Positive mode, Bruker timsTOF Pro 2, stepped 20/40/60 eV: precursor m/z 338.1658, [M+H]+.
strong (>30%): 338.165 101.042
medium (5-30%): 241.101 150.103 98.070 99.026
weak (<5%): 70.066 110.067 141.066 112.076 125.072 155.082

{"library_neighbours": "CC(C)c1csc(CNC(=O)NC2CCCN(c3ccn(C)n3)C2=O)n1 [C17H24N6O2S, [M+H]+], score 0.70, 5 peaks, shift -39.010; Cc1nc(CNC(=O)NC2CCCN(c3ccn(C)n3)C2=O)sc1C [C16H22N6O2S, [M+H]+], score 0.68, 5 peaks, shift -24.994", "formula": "C15H23N5O2S", "groups": "lactam; urea; thioether; pyrazole", "smiles": "Cn1ccc(N2CCCC(NC(=O)NCC3CCSC3)C2=O)n1"}
